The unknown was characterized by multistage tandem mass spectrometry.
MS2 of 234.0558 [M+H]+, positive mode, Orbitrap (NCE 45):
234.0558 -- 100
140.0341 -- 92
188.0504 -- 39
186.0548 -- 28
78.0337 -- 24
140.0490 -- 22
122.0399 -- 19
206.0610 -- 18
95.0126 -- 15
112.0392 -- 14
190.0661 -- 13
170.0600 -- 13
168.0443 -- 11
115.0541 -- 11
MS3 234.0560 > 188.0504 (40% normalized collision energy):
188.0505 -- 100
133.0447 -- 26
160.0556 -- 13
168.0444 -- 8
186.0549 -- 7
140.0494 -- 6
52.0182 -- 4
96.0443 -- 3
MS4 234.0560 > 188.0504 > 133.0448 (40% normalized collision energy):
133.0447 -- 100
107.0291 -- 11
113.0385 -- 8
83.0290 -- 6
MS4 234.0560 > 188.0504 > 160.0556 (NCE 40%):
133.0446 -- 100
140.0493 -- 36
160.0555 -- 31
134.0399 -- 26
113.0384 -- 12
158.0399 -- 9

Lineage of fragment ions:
C12H9FNO3+ -(CH2O2)-> C11H7FNO+ -(C2HNO)-> C9H6F+
C12H9FNO3+ -(CH2O2)-> C11H7FNO+ -(CO)-> C10H7FN+
1. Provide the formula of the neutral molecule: C12H8FNO3
2. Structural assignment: O=C(O)c1ccc(=O)n(-c2ccccc2F)c1
